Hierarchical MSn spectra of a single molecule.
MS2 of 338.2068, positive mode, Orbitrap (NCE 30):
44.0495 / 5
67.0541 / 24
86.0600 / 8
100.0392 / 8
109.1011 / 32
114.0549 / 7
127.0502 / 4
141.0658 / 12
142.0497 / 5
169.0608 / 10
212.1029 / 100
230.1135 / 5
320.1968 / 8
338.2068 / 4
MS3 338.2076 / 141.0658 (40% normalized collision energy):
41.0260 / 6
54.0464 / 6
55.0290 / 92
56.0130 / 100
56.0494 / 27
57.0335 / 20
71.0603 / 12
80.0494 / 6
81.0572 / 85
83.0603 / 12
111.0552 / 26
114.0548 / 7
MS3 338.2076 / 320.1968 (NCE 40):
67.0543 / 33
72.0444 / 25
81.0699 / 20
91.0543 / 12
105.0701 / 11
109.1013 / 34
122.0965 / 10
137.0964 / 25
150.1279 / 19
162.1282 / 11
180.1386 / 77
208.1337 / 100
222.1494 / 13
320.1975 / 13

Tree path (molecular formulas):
C17H28N3O4+, minus C11H19NO2 gives C6H9N2O2+
C17H28N3O4+, minus H2O gives C17H26N3O3+
1. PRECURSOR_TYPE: [M+H]+
2. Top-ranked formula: C17H27N3O4
3. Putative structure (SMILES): CCc1noc(COCC(=O)N2CCOC3(CCCCCC3)C2)n1
